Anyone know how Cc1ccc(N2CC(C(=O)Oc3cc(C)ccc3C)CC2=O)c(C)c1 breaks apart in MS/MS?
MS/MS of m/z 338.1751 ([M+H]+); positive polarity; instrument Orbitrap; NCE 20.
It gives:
abundant [>30%] at m/z 338.174 [C21H24NO3+].
less abundant [5-30%] at m/z 134.096 [C9H12N+]; 188.107 [C12H14NO+]; 216.102 [C13H14NO2+].
low abundance [<5%] at m/z 122.060.
